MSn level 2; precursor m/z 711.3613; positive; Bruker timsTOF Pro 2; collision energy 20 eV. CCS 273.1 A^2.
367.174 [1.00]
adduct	[2M+Na]+
neutral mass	344.1848
formula	C18H24N4O3
fragments	367.174 C18H24N4NaO3+
